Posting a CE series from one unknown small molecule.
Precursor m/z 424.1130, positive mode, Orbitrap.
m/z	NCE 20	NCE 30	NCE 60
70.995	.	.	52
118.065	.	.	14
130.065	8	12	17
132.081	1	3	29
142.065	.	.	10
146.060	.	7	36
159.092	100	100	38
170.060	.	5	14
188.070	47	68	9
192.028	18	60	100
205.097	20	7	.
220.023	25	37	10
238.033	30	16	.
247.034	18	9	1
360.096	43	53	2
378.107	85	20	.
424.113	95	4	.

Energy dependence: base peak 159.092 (C10H11N2+) at low CE -> 192.028 (C10H7FNS+) at high CE.
{"adduct": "[M+H]+", "fragments": "378.107 C21H17FN3OS+; 360.096 C21H15FN3S+; 247.034 C12H8FN2OS+; 220.023 C11H7FNOS+; 205.097 C11H13N2O2+; 192.028 C10H7FNS+; 188.070 C11H10NO2+; 170.060 C11H8NO+", "formula": "C22H18FN3O3S", "smiles": "N(C(=O)Cc1csc(-c2ccc(F)cc2)n1)C(Cc1c[nH]c2ccccc12)C(=O)O"}
